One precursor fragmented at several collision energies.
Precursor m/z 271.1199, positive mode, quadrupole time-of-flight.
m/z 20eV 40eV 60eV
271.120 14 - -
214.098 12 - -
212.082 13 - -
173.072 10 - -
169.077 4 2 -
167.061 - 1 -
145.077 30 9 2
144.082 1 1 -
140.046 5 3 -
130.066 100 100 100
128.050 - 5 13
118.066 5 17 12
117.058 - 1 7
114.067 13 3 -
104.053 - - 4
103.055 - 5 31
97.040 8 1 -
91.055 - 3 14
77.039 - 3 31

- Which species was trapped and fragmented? [M+H]+
- Formula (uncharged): C14H14N4O2
- Identify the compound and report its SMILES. CNC(=O)Cc1noc(Cc2c[nH]c3ccccc23)n1
